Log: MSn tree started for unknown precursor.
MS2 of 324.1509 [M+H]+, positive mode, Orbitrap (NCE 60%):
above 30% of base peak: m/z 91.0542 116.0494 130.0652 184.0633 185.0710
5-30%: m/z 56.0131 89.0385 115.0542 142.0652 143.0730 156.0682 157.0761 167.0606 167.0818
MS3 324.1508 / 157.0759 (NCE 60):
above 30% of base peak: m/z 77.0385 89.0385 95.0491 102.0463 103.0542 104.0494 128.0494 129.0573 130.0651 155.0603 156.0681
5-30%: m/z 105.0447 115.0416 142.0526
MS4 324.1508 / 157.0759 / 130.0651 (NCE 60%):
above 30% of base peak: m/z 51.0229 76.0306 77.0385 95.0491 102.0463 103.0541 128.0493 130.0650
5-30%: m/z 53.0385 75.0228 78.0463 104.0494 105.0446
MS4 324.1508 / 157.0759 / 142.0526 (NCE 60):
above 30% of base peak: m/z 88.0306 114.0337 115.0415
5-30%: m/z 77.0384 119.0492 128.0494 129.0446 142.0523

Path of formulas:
C19H19FN3O+, minus C9H10FNO gives C10H9N2+, minus CHN gives C9H8N+
C19H19FN3O+, minus C9H10FNO gives C10H9N2+, minus CH3 gives C9H6N2+
{"formula": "C19H18FN3O", "class": "Ethers", "name": "2-(2-fluorophenyl)-N-[3-(pyrimidin-2-yloxy)benzyl]ethanamine", "smiles": "Fc1ccccc1CCNCc1cccc(Oc2ncccn2)c1"}
